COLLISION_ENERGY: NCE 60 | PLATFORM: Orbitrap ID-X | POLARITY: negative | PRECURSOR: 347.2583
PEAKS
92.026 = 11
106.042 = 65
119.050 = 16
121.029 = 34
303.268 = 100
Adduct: [M-H]-
Neutral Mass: 348.2664
Candidate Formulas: C17H37ClN4O (0.0 ppm), C15H33FN6O2 (+1.9 ppm), C22H36O3 (-2.5 ppm), C15H36N6OS (-4.5 ppm); 7 CHNOPSFCl formulas within 5 ppm
Formula: C22H36O3
Fragments: 303.268 C21H35O-, 121.029 C7H5O2-, 119.050 C8H7O-, 106.042 C7H6O-, 92.026 C6H4O-
Neutral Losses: CO2 (carbon dioxide) to 303.268
Class: Benzoic acids and derivatives
Np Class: Polyketides; Aromatic polyketides
Smiles: CCCCCCCCCCCCCCCc1cccc(O)c1C(=O)O
Name: Anacardic acid
